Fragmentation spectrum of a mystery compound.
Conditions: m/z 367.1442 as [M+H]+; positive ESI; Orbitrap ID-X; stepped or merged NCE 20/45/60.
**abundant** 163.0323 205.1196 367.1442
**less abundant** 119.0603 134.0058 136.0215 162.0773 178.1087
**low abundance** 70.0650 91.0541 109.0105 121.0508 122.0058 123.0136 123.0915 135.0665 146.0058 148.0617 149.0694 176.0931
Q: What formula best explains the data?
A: C17H18N8S
Q: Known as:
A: 1-{[3-(THIOPHEN-2-YL)-1H-PYRAZOL-4-YL]METHYL}-4-{[1,2,4]TRIAZOLO[4,3-B]PYRIDAZIN-7-YL}PIPERAZINE
Q: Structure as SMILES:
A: c1csc(-c2[nH]ncc2CN2CCN(c3cnn4cnnc4c3)CC2)c1
